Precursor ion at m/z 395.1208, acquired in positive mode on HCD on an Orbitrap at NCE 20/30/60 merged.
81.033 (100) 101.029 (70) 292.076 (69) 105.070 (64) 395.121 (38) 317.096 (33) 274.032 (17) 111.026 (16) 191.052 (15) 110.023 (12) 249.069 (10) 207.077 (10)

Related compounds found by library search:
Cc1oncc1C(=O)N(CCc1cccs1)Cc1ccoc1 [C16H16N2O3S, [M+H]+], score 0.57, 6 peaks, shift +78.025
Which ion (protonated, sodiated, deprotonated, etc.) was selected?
[M+H]+
Molecular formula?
C17H22N4O3S2
Enter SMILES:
Cn1cc(C(=O)NCCc2ccccc2)c(S(=O)(=O)N2CCSCC2)n1
Title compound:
1-METHYL-N-(2-PHENYLETHYL)-3-(THIOMORPHOLINE-4-SULFONYL)-1H-PYRAZOLE-4-CARBOXAMIDE
